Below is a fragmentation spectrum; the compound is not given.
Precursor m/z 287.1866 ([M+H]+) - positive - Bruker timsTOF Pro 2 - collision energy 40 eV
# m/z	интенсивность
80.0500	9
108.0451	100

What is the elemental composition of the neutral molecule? C16H22N4O. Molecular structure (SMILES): CN(C(=O)c1cccn1C)c1cc(C2CCCCC2)[nH]n1.
